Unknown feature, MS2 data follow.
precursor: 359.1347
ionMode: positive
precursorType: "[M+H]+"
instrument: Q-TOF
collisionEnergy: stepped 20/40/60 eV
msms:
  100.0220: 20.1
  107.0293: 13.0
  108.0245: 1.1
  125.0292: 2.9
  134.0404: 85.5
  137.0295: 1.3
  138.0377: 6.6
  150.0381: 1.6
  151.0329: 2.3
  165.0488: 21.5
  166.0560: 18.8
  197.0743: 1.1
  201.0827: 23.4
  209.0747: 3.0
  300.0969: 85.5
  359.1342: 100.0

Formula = C18H19FN4OS
Smiles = CC(=O)NC1(c2nc(C)cs2)CCN(Cc2ccc(C#N)cc2F)C1
